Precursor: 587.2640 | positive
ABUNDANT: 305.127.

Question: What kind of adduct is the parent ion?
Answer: [2M+Na]+
Question: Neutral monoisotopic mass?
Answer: 282.1368
Question: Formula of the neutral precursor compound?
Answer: C17H18N2O2
Question: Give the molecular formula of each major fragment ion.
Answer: 305.127 C17H18N2NaO2+
Question: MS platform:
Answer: Bruker timsTOF Pro 2
Question: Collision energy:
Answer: stepped 20/40/60 eV
Question: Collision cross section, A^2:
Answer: 236.7
